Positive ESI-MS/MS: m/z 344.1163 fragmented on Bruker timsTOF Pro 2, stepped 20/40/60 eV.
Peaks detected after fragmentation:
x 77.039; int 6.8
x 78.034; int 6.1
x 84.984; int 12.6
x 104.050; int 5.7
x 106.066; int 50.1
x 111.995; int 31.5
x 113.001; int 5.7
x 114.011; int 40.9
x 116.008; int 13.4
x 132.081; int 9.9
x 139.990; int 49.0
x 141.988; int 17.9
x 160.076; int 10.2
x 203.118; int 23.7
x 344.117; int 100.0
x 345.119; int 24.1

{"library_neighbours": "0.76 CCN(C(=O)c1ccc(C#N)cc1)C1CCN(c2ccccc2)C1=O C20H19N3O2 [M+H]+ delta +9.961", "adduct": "[M+H]+", "neutral_mass": "343.1088", "formula": "C18H18ClN3O2", "fragments": "203.118 C12H15N2O+; 139.990 C6H3ClNO+; 114.011 C5H5ClN+; 111.995 C5H3ClN+; 106.066 C7H8N+", "rdbe": "11", "smiles": "CCN(C(=O)c1ccncc1Cl)C1CCN(c2ccccc2)C1=O", "name": "3-chloro-N-ethyl-N-(2-oxo-1-phenylpyrrolidin-3-yl)pyridine-4-carboxamide"}
